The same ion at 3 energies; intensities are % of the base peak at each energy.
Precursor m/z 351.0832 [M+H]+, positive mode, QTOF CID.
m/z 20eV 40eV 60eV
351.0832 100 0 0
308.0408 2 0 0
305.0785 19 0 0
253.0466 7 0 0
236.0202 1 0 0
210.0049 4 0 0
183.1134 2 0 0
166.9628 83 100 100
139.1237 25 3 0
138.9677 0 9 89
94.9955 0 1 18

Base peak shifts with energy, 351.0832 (C16H19N2O3S2+) first, then 166.9628 (C7H3OS2+) at the top of the ramp.
1. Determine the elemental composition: C16H18N2O3S2
2. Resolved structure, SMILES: c1(C(=O)N2CCN(C(C(=O)O)C3CC3)CC2)cc2sccc2s1
